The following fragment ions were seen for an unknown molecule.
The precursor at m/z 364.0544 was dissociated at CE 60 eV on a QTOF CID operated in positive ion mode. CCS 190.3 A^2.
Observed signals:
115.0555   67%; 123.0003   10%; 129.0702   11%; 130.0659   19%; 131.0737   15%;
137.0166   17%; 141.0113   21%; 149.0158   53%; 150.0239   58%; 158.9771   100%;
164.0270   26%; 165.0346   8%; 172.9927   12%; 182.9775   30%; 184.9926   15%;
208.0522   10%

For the [M+H]+ case the neutral comes to 364.0544 - 1.0073 = 363.0471 Da.
Mass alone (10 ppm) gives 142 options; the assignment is C15H19Cl2NO3S, error +2.4 ppm, RDBE 6.
Breaking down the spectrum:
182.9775 C9H5Cl2+, loss of C6H15NO3S
164.0270 C9H7ClN+, loss of C6H13ClO3S
158.9771 C7H5Cl2+, loss of C8H15NO3S
150.0239 C4H8NO3S+, loss of C11H12Cl2
149.0158 C9H6Cl+, loss of C6H14ClNO3S
130.0659 C9H8N+, loss of C6H12Cl2O3S
115.0555 C9H7+, loss of C6H13Cl2NO3S
Fragments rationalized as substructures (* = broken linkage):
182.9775 *C1CC1c1ccc(Cl)cc1Cl
158.9771 *C(*)c1ccc(Cl)cc1Cl
Record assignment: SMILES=O=C(CS(=O)(=O)C(C)(C)C)NC1CC1c1ccc(Cl)cc1Cl; formula=C15H19Cl2NO3S
